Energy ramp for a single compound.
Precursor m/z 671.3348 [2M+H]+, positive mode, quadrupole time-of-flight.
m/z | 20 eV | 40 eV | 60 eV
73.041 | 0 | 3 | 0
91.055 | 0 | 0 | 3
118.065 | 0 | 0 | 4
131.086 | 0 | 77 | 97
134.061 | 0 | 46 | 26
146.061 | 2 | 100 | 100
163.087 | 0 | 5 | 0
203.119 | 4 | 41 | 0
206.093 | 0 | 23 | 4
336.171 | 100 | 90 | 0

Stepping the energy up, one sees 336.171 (C20H22N3O2+) lose its lead to 146.061 (C9H8NO+).
1. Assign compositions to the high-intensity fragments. 336.171 C20H22N3O2+; 206.093 C10H12N3O2+; 203.119 C12H15N2O+; 146.061 C9H8NO+; 134.061 C8H8NO+; 131.086 C10H11+
2. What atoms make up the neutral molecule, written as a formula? C20H21N3O2
3. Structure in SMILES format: O=C1Cc2cc(CNC(=O)NC3CCCc4ccccc43)ccc2N1
